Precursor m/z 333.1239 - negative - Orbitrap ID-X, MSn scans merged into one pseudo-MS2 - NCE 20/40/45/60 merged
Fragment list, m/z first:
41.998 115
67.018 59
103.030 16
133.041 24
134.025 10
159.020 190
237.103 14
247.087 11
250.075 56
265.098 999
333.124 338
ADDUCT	[M-H]-
FORMULA	C20H18N2O3
SMILES	CCc1ccc(C(=O)Nc2cccc(NC(=O)c3ccco3)c2)cc1
